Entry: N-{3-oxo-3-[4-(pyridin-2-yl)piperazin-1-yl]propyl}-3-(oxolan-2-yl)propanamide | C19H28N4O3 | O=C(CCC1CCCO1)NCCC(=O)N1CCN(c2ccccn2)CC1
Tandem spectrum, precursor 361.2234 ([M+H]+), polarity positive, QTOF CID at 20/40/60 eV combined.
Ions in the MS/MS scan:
Mass:
81.070,85.028,109.065,121.076,127.076,147.092,156.102,164.119,198.113,218.129,235.156,361.224
Height:
192,304,104,522,745,183,87,948,590,369,158,999
CCS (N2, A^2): 177.8
